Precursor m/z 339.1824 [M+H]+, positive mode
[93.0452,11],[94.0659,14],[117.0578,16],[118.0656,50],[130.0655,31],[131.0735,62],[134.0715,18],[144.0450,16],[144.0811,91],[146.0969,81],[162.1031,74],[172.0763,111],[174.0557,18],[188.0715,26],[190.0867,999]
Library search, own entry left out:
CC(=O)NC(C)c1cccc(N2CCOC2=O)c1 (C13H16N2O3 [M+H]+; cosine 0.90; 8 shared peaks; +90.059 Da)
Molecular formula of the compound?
C19H22N4O2
Top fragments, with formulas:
190.0867 C11H12NO2+; 172.0763 C11H10NO+; 162.1031 C9H12N3+; 146.0969 C10H12N+; 144.0811 C10H10N+
SMILES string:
O=C(O)c1cccc2c1CCCN2Cc1nnc(C2CC2)n1C1CC1
MS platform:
Bruker timsTOF Pro 2
CE:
40 eV
CCS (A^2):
186.2
